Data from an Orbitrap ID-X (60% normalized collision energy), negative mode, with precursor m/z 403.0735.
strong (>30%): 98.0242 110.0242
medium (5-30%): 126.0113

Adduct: [M+Cl]-
Candidate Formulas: C19H17ClN4O2 (+0.3 ppm), C11H19Cl2FN8O (-0.5 ppm), C17H18F6S (+2.1 ppm), C10H23Cl2FN4O5 (+3.1 ppm); 71 CHNOPSFCl formulas within 5 ppm
Formula: C19H17ClN4O2
Precursor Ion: C19H17Cl2N4O2-
Fragments: 126.0113 C6H5ClN-, 110.0242 C5H4NO2-, 98.0242 C4H4NO2-
Groups: amide; lactam; benzene ring; imidazole; aryl chloride
Smiles: O=C(NCc1nc2ccccc2[nH]1)C1CC(=O)N(c2ccc(Cl)cc2)C1
